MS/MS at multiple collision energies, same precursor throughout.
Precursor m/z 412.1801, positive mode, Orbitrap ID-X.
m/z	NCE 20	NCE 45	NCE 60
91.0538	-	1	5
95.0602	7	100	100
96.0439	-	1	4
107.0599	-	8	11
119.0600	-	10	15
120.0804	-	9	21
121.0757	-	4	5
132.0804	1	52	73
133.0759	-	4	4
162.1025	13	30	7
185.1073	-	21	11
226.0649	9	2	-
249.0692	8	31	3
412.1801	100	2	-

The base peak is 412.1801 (C21H26N5O2S+) when the collision energy is low and 95.0602 (C5H7N2+) when it is high.
Question: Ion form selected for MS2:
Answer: [M+H]+
Question: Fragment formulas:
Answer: 249.0692 C12H13N2O2S+; 185.1073 C12H13N2+; 162.1025 C9H12N3+; 132.0804 C9H10N+; 120.0804 C8H10N+; 119.0600 C7H7N2+; 107.0599 C6H7N2+; 95.0602 C5H7N2+
Question: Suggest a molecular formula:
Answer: C21H25N5O2S
Question: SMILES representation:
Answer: Cc1ccc(-n2nc(C)c(S(=O)(=O)N3CCN(c4ccccn4)CC3)c2C)cc1
Question: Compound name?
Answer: 1-{[3,5-DIMETHYL-1-(4-METHYLPHENYL)-1H-PYRAZOL-4-YL]SULFONYL}-4-(PYRIDIN-2-YL)PIPERAZINE
